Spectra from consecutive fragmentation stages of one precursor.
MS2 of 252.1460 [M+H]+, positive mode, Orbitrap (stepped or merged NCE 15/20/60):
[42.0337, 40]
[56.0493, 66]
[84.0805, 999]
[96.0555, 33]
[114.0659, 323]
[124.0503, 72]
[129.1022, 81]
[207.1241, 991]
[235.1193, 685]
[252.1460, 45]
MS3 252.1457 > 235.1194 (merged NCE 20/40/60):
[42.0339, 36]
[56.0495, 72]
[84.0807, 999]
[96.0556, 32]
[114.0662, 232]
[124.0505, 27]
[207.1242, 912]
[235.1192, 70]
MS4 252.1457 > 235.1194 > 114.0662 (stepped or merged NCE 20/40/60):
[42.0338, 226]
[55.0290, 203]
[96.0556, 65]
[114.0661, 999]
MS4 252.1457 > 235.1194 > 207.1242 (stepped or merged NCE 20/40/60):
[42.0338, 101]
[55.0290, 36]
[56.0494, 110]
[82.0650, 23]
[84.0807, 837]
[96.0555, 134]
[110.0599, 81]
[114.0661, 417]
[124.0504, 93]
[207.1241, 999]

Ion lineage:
C11H18N5O2+ -(H3N)-> C11H15N4O2+ -(CO)-> C10H15N4O+
{"formula": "C11H17N5O2", "smiles": "Cc1nc(CC(=O)N2CCCCC2C(N)=O)n[nH]1"}
